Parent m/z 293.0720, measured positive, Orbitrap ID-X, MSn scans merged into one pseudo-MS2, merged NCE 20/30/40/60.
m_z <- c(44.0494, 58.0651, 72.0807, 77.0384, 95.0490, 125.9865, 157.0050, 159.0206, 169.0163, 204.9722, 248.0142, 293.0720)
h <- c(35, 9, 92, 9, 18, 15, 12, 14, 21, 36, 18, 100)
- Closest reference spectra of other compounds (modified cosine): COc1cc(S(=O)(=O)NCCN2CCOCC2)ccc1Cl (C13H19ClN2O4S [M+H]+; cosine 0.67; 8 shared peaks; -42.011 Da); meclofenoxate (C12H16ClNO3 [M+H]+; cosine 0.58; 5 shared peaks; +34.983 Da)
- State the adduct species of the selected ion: [M+H]+
- Give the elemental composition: C11H17ClN2O3S
- What's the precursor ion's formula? C11H18ClN2O3S+
- Give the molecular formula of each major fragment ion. 204.9722 C7H6ClO3S+, 72.0807 C4H10N+, 44.0494 C2H6N+
- Output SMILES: CCNCCNS(=O)(=O)c1ccc(OC)c(Cl)c1
